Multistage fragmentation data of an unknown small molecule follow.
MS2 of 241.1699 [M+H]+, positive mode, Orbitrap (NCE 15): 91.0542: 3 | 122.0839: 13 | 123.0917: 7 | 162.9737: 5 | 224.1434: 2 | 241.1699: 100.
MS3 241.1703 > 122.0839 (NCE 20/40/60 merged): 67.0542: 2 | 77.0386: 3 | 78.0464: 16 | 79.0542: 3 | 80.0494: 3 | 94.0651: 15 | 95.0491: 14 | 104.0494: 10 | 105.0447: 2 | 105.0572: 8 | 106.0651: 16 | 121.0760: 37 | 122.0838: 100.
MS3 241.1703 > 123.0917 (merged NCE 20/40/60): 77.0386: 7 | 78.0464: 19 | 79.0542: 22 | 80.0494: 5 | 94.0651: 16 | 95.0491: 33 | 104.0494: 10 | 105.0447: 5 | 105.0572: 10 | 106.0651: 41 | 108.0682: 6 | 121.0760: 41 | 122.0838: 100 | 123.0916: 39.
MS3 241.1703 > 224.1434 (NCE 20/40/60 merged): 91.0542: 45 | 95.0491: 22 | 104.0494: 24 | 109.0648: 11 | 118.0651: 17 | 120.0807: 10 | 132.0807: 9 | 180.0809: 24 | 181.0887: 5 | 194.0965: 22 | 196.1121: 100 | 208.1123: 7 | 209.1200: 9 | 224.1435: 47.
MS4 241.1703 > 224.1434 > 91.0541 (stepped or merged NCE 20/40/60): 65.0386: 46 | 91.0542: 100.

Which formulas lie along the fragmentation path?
C16H21N2+ -(C9H11)-> C7H10N2+
C16H21N2+ -(C9H10)-> C7H11N2+
C16H21N2+ -(H3N)-> C16H18N+ -(C9H11N)-> C7H7+
Question: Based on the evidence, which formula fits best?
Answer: C16H20N2
Question: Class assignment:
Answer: Benzenoids > Benzene and substituted derivatives > Phenylpropylamines
Question: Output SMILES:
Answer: Cc1ccc(NCCCc2ccccc2)c(N)c1
Question: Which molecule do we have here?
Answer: JSH-23
